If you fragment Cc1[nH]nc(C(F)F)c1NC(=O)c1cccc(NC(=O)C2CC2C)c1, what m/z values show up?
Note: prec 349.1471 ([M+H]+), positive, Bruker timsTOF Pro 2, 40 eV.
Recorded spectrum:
m/z:
227.0931 210.0671 202.0866 186.0660 184.0809 174.0918 159.0556 134.0352 120.0447 83.0496
Rel. Int.:
1.00 0.03 0.28 0.10 0.02 0.06 0.03 0.04 0.03 0.35
annotation:
[C12H11N4O+] - [C12H12NO2+] - - [C11H12NO+] [C9H7N2O+] [C6H4N3O+] [C7H6NO+] [C5H7O+]
